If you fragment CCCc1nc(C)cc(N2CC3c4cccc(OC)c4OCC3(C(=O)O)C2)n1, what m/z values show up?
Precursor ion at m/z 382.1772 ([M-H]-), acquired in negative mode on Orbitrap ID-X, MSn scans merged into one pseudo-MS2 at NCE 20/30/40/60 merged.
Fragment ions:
{"peaks": [[40.0190,69,"C2H2N-"],[65.0143,117],[121.0643,109,"C6H7N3-"],[150.1033,999,"C8H12N3-"],[192.0396,63],[322.1557,120,"C19H20N3O2-"],[323.1627,248],[338.1862,766,"C20H24N3O2-"]]}
